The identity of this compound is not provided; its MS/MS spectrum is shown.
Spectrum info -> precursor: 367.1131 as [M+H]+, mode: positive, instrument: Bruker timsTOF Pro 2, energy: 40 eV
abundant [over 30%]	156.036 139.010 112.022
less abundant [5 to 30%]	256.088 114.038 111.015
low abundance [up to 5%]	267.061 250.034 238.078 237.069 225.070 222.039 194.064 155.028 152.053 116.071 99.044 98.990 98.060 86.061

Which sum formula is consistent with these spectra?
C17H19FN2O4S
Proposed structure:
Cc1nc(COc2ccc(F)cc2)sc1C(=O)NC1(CO)CCOC1
